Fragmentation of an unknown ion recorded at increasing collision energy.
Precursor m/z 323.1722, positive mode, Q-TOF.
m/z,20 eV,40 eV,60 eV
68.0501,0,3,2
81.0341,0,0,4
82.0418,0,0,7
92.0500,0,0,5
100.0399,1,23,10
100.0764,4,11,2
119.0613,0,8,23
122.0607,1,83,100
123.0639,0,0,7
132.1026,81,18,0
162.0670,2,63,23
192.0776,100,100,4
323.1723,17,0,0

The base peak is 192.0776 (C9H10N3O2+) when the collision energy is low and 122.0607 (C7H8NO+) when it is high.
Adduct	[M+H]+
Formula	C15H22N4O4
Smiles	COC1CN(C(=O)NCc2ncc3c(n2)CCOC3)CC1OC
